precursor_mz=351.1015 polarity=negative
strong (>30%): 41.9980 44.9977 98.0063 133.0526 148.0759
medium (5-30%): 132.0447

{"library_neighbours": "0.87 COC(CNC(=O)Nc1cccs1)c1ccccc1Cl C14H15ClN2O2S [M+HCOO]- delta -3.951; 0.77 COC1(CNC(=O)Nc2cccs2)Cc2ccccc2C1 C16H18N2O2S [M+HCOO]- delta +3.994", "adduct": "[M+HCOO]-", "candidate_formulas": "C11H22F3O2PS (+0.9 ppm), C16H11FN6 (+1.2 ppm), C15H18N2O3S (-1.7 ppm); 29 CHNOPSFCl formulas within 5 ppm", "formula": "C15H18N2O3S", "smiles": "c1cc(OC)cc(C(CNC(=O)Nc2cccs2)OC)c1", "instrument": "Orbitrap ID-X", "collision_energy": "60% (normalized)"}
